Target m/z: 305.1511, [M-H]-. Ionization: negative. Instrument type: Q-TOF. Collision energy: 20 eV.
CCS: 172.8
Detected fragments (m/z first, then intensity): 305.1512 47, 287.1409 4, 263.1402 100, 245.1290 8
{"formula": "C16H22N2O4", "fragments": "287.1409 C16H19N2O3-; 263.1402 C14H19N2O3-; 245.1290 C14H17N2O2-", "rdbe": "7", "smiles": "COCc1ccccc1CNC(=O)C1CC(O)CN1C(C)=O"}
